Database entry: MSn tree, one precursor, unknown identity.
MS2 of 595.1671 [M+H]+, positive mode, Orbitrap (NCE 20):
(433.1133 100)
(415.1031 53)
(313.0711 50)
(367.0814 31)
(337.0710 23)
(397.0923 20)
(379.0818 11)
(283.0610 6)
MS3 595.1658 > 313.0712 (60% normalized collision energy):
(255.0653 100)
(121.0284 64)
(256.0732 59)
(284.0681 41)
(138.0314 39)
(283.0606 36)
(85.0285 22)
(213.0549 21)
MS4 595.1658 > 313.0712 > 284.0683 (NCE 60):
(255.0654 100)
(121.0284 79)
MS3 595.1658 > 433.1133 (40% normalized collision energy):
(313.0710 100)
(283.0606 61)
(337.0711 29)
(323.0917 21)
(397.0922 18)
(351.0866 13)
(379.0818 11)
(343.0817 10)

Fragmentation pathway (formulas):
C27H31O15+ -(C10H18O9)-> C17H13O6+ -(CHO)-> C16H12O5+
C27H31O15+ -(C6H10O5)-> C21H21O10+
{"formula": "C27H30O15", "smiles": "c1cc(-c2cc(=O)c3c(O)cc(O)c(C4OC(CO)C(O)C(O)C4OC4OC(CO)C(O)C(O)C4O)c3o2)ccc1O"}
